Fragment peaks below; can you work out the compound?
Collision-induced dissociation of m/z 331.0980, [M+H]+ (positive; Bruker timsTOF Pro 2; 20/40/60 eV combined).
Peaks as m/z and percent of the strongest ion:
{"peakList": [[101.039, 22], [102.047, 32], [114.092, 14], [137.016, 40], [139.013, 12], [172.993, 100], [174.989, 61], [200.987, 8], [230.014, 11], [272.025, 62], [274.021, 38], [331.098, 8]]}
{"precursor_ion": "C15H21Cl2N2O2+", "formula": "C15H20Cl2N2O2", "smiles": "c1(C(C)C(=O)NCCC(=O)NC(C)C)c(Cl)cccc1Cl"}
